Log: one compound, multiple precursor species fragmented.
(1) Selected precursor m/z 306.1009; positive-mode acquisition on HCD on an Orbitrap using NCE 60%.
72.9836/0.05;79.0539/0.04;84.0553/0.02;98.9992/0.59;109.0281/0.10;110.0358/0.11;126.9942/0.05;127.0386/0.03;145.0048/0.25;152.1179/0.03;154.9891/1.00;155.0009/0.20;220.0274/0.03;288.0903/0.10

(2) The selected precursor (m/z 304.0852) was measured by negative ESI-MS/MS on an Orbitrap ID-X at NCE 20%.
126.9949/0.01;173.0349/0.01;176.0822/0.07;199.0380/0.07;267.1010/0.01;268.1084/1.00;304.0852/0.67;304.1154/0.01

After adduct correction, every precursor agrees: 305.0936 from 306.1009 as [M+H]+, 305.0925 from 304.0852 as [M-H]-.
formula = C15H16ClN3O2
fragments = from the [M-H]- precursor, 268.1084 C15H14N3O2-, 199.0380 C10H5N3O2-, 176.0822 C9H10N3O-
smiles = O=C(Nc1cc(C2CCCC2)[nH]n1)c1cc(O)ccc1Cl
